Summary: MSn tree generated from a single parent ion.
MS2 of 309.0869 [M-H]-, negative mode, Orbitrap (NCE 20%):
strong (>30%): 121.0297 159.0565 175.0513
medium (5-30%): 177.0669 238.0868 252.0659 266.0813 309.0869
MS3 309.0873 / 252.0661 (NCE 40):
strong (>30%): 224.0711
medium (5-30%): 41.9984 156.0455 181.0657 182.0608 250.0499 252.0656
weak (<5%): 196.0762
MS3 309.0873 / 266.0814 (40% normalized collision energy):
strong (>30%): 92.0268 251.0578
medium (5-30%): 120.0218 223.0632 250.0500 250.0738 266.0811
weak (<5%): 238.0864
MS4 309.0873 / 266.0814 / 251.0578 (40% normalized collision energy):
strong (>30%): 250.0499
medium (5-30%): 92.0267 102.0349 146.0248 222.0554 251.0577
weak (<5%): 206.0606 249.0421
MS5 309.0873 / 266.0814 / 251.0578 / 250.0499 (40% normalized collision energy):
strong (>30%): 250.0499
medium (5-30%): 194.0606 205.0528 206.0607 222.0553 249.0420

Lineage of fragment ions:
C17H13N2O4-, minus C2H3NO gives C15H10NO3-
C17H13N2O4-, minus CHNO gives C16H12NO3-, minus CH3 gives C15H9NO3-, minus H gives C15H8NO3-
Elemental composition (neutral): C17H14N2O4
Class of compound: Benzodiazepines / 1,4-benzodiazepines
Compound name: (-)-Cyclopenol
Propose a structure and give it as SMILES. CN1C(=O)c2ccccc2NC(=O)C12OC2c1cccc(O)c1
Known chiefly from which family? Trichocomaceae
